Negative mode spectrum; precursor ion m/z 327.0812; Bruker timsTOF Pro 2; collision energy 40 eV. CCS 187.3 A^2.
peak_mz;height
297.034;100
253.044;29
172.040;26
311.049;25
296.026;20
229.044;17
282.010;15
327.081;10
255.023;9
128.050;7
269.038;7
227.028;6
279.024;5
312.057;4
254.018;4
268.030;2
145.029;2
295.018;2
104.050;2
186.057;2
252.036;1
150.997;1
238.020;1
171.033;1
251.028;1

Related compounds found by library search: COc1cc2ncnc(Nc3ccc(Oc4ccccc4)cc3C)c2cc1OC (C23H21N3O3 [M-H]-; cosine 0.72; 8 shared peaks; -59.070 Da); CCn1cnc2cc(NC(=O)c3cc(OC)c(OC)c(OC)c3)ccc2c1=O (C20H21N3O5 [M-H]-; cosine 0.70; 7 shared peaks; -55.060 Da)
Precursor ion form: [M-H]-
What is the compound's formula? C17H16N2O3S
Main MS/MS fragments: 311.049 C16H11N2O3S-; 297.034 C15H9N2O3S-; 296.026 C15H8N2O3S-; 269.038 C14H9N2O2S-; 253.044 C14H9N2OS-
What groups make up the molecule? methoxy, benzene ring, thiophene, pyrimidine
Candidate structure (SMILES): COc1cc(C=C(C)c2nc3sccc3c(=O)[nH]2)cc(OC)c1
State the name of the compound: 2-[1-(3,5-dimethoxyphenyl)prop-1-en-2-yl]-3H,4H-thieno[2,3-d]pyrimidin-4-one
